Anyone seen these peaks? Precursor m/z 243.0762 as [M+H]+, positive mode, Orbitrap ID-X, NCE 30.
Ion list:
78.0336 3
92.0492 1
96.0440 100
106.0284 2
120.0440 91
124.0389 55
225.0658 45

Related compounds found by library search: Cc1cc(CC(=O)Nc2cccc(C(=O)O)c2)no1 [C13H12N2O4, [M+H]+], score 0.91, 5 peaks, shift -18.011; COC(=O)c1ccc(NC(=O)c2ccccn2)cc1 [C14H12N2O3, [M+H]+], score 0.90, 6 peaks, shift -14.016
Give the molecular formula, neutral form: C13H10N2O3
Neutral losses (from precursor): H2O (water) to 225.0658
Identify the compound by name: 4-(pyridine-2-amido)benzoic acid
Enter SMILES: O=C(O)c1ccc(NC(=O)c2ccccn2)cc1
